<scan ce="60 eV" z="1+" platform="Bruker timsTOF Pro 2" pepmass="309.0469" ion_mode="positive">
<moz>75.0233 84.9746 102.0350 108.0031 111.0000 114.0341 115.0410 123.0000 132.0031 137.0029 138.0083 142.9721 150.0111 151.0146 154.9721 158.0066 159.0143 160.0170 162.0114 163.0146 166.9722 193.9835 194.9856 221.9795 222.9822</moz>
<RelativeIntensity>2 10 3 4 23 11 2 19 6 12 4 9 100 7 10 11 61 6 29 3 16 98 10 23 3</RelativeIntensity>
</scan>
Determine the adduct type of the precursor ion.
[M+H]+
Neutral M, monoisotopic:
308.0386
Precursor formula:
C14H14ClN2O2S+
So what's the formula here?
C14H13ClN2O2S
Sum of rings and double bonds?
9
Propose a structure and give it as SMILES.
COC1CN(C(=O)c2csc(-c3ccccc3Cl)n2)C1
